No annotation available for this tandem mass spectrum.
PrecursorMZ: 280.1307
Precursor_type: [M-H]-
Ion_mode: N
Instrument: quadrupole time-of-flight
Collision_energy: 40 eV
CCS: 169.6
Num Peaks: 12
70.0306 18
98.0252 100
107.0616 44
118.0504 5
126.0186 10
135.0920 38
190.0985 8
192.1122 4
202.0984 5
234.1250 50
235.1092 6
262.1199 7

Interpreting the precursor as [M-H]- gives M = 280.1307 + 1.0073, i.e. 281.1380 Da.
At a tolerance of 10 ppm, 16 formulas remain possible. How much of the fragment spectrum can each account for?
C13H19N3O4 +1.5 ppm, 77%
C10H20FN3O5 -2.6 ppm, 58%
C8H20ClN7O2 +4.5 ppm, 63%
Most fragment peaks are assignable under C13H19N3O4, so it is kept (+1.5 ppm, RDBE 6).
Explaining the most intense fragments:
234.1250 C12H16N3O2-, loss of formic acid (or H2O + CO) (CH2O2)
135.0920 C8H11N2-, loss of C5H7NO4
126.0186 C5H4NO3-, loss of C8H14N2O
98.0252 C4H4NO2-, loss of C9H14N2O2
70.0306 C3H4NO-, loss of C10H14N2O3
Substructures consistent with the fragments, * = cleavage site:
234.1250 *C(C)(O)CNC(=O)c1cnc(C)nc1C(C)C
135.0920 *c1cnc(C)nc1C(C)C
70.0306 *NCC(*)(C)O
We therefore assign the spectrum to Cc1ncc(C(=O)NCC(C)(O)C(=O)O)c(C(C)C)n1, a compound of formula C13H19N3O4.
